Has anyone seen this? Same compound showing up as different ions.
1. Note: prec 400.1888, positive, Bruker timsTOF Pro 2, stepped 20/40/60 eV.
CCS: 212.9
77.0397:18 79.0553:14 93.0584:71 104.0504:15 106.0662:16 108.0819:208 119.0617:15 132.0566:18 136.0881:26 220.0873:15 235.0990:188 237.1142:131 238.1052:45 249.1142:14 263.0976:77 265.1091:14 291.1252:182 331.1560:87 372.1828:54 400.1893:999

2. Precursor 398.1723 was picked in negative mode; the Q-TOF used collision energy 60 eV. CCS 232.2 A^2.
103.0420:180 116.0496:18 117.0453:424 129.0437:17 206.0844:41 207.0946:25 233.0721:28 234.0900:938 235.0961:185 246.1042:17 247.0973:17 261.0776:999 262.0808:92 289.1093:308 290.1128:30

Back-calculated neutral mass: 399.1815 from 400.1888 as [M+H]+, 399.1796 from 398.1723 as [M-H]-.
Formula: C22H21N7O
Fragments: from the [M-H]- precursor, 289.1093 C17H13N4O-; 261.0776 C15H9N4O-; 117.0453 C7H5N2-; 103.0420 C7H5N-
Smiles: Cn1nnc2c1CC(C(=O)Nc1ccc(-c3nc(-c4ccccc4)n[nH]3)cc1)CC2
